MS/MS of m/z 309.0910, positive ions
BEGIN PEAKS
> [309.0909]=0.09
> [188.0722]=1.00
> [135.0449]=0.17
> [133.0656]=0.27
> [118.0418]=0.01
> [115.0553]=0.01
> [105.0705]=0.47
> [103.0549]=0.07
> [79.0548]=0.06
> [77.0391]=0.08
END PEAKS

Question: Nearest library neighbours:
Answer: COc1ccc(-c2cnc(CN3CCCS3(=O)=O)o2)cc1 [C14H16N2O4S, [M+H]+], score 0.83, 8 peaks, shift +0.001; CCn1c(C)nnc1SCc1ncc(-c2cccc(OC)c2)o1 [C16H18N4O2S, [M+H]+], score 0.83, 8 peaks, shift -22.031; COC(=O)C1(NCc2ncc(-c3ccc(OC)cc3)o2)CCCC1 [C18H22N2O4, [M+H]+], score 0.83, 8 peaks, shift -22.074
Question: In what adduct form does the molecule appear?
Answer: [M+H]+
Question: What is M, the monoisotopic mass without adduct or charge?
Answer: 308.0831
Question: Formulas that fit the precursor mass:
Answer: C9H19F3N2O2S2 (-0.9 ppm), C11H17FN2O5S (-1.6 ppm), C7H13F5N6S (-1.7 ppm), C14H16N2O4S (+2.1 ppm), C16H17ClO4 (+7.1 ppm); 62 CHNOPSFCl formulas within 10 ppm
Question: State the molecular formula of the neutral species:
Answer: C14H16N2O4S
Question: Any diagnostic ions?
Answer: 77.0391 = phenyl
Question: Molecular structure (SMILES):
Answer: COc1ccccc1-c1cnc(CN2CCCS2(=O)=O)o1
Question: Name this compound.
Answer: 2-{[5-(2-methoxyphenyl)-1,3-oxazol-2-yl]methyl}-1lambda6,2-thiazolidine-1,1-dione
Question: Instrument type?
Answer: Bruker timsTOF Pro 2
Question: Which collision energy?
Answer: 20/40/60 eV combined
Question: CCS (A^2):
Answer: 169.9
